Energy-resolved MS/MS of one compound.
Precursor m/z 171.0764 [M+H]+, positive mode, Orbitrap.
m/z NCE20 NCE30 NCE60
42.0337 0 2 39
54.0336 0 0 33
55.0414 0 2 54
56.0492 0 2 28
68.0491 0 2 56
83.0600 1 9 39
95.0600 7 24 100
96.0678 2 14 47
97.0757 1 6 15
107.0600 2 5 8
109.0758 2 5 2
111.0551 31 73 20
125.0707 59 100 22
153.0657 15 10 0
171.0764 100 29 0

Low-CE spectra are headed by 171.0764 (C7H11N2O3+); high-CE spectra are headed by 95.0600 (C5H7N2+).
1. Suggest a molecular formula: C7H10N2O3
2. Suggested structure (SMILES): Cn1cc(CC(O)C(=O)O)cn1
